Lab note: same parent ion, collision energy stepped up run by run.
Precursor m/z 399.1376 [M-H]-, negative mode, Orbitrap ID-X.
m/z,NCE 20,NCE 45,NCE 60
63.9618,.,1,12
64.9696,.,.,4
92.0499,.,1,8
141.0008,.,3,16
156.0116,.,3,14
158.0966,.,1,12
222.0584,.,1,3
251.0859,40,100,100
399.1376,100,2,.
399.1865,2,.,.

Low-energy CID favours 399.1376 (C21H23N2O4S-), whereas high-energy CID favours 251.0859 (C12H15N2O2S-).
Formula	C21H24N2O4S
Smiles	COc1cccc(CC(=O)N2CC3CC2CC3NS(=O)(=O)c2ccccc2)c1
